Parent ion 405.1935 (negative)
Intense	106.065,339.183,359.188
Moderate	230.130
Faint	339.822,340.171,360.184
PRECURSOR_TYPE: [M+HCOO]-. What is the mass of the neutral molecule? 360.1962. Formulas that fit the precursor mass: C19H25FN4O2 (-2.4 ppm), C10H27F2N8O2P (-2.7 ppm), C11H30Cl2N8O (+9.3 ppm); 51 CHNOPSFCl formulas within 10 ppm. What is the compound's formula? C19H25FN4O2. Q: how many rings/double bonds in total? 9. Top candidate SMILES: Cc1ccc(CC(=O)NCC2CC(F)CN2Cc2c(C)noc2C)cn1. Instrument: Bruker timsTOF Pro 2. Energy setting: stepped 20/40/60 eV. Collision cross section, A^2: 202.7.
